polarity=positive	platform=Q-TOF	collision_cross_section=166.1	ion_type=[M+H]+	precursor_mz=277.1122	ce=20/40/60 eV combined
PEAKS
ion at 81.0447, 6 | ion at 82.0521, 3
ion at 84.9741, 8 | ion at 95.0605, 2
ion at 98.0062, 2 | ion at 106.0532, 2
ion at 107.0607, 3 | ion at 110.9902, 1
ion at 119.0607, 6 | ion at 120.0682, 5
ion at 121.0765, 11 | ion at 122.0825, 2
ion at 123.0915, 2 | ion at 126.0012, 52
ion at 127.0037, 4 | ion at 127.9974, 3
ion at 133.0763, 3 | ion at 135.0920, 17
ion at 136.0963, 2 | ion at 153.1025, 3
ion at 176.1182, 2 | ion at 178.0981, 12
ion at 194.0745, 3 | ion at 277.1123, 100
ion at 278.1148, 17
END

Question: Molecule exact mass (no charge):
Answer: 276.1045
Question: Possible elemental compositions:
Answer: C13H16N4OS (+1.6 ppm), C10H14F6N2 (-4.3 ppm), C18H13FN2 (-4.9 ppm), C7H19Cl2FN6 (+6.1 ppm), C15H14F2N2O (-9.0 ppm); 24 CHNOPSFCl formulas within 10 ppm
Question: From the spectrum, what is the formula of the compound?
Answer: C13H16N4OS
Question: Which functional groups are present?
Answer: amide; imidazole
Question: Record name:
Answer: N-({5H,6H,7H,8H-imidazo[1,2-a]pyridin-6-yl}methyl)-3-methyl-1,2-thiazole-4-carboxamide
Question: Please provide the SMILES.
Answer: Cc1nscc1C(=O)NCC1CCc2nccn2C1
